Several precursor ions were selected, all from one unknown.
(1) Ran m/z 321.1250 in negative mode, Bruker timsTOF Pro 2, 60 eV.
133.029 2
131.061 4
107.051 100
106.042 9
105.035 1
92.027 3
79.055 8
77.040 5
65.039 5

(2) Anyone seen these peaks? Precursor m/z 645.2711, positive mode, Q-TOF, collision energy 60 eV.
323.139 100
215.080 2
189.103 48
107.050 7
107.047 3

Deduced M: 322.1323 from 321.1250 as [M-H]-, 322.1319 from 645.2711 as [2M+H]+.
Question: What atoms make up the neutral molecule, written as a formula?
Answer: C19H18N2O3
Question: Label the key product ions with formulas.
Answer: from the [2M+H]+ precursor, 323.139 C19H19N2O3+; 189.103 C11H13N2O+; 107.050 C7H7O+
Question: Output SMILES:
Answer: c1c(-c2nc(C)co2)ccc(C)c1NC(=O)Cc1cccc(O)c1
